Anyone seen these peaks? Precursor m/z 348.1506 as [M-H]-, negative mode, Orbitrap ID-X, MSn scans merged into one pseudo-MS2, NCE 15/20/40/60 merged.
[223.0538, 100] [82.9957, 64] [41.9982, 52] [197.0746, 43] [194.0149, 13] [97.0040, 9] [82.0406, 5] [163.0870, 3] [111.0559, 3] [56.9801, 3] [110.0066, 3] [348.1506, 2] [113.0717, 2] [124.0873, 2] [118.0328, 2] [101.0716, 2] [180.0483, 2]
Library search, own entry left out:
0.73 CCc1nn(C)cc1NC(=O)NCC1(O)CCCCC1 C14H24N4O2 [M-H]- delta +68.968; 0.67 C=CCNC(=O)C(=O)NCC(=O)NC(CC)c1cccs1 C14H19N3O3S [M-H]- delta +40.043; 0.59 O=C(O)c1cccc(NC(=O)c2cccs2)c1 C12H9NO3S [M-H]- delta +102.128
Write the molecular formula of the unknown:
C16H23N5O2S
Note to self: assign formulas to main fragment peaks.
223.0538 C10H11N2O2S-, 82.9957 C4H3S-, 41.9982 CNO-
Which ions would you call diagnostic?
41.9982 = cyanate
functional_groups:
amide; urea; thiophene; pyrazole
Structure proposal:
N(Cc1cccs1)C(=O)C(CC)NC(=O)Nc1ccnn1CCC
